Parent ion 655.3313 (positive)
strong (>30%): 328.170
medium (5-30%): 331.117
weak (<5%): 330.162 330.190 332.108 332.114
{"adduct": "[2M+H]+", "formula": "C15H25N3O3S", "instrument": "Bruker timsTOF Pro 2", "collision_energy": "20 eV", "ccs": "244.1"}
